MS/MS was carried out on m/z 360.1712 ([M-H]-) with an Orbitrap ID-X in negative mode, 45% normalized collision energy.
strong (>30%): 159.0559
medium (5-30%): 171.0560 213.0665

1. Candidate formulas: C22H23N3O2 (-1.5 ppm), C9H28ClN9O2S (+2.6 ppm), C16H28ClF4NO (-3.0 ppm), C10H26F2N7O3P (-5.0 ppm); 26 CHNOPSFCl formulas within 5 ppm
2. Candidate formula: C22H23N3O2
3. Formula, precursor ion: C22H22N3O2-
4. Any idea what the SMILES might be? CC1CN(C(=O)CCCc2nc3ccccc3c(=O)[nH]2)Cc2ccccc21
